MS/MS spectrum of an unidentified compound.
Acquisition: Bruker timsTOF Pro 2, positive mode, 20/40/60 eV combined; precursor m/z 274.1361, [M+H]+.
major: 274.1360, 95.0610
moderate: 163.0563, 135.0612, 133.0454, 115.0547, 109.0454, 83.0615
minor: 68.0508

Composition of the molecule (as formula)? C15H16FN3O
2D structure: Cn1cc(CNC(=O)C2(c3ccc(F)cc3)CC2)cn1
